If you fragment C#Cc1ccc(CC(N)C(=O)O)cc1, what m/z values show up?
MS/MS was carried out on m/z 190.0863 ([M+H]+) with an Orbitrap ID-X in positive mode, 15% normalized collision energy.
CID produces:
**S, over 30%** 144.081 [C10H10N+]
**M, 5 to 30%** 155.049 [C11H7O+], 173.060 [C11H9O2+], 190.086 [C11H12NO2+]
**W, up to 5%** 127.054 [C10H7+], 131.049 [C9H7O+], 145.065 [C10H9O+]
